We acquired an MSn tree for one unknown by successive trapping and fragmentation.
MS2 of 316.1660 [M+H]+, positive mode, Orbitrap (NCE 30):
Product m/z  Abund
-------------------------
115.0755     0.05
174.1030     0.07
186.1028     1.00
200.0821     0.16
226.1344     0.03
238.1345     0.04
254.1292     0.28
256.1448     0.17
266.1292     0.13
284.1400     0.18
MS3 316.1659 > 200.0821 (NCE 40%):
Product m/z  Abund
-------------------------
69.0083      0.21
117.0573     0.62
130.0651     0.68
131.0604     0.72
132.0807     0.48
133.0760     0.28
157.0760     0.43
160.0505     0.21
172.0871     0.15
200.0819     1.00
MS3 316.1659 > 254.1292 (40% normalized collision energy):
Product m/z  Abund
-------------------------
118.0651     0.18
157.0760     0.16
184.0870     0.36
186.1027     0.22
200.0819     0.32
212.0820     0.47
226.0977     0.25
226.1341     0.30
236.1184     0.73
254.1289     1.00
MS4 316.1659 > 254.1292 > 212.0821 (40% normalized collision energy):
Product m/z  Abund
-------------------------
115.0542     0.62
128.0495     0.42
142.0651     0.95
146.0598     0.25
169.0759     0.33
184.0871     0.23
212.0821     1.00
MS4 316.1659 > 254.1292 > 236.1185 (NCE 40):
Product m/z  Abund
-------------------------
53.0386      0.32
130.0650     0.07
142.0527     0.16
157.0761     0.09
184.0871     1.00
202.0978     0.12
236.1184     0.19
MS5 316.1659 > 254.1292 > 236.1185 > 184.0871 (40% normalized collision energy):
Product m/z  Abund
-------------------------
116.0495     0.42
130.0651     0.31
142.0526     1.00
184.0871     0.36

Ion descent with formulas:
C17H22N3O3+ -(C6H12O2)-> C11H10N3O+
C17H22N3O3+ -(C2H6O2)-> C15H16N3O+ -(C3H6)-> C12H10N3O+
C17H22N3O3+ -(C2H6O2)-> C15H16N3O+ -(H2O)-> C15H14N3+ -(C4H4)-> C11H10N3+
FORMULA: C17H21N3O3
SMILES: c1(NC(=O)C2(OC)CCOCC2)cc(C)n(-c2ccccc2)n1
